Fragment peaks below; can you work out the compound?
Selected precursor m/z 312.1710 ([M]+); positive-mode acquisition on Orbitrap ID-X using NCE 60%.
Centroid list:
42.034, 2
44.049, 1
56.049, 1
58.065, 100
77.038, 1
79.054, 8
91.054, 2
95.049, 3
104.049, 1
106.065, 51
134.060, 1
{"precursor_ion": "C18H22N3O2+", "formula": "C18H22N3O2+", "class": "Carboxylic acids and derivatives / Amino acids, peptides, and analogues", "groups": "amide; quaternary ammonium; benzene ring", "smiles": "C[N+](C)(CC(=O)Nc1ccccc1)CC(=O)Nc1ccccc1", "name": "Carcainium"}
